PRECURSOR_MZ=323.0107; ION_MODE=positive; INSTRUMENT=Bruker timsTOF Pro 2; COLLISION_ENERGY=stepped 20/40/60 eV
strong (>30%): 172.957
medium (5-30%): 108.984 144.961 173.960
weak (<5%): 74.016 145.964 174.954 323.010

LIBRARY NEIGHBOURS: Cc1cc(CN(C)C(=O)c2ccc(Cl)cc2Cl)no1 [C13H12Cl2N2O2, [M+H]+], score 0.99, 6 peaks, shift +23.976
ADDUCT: [M+H]+
FORMULA: C13H8Cl2N4O2
SMILES: O=C(Nc1nnc(-c2ccoc2)[nH]1)c1ccc(Cl)cc1Cl
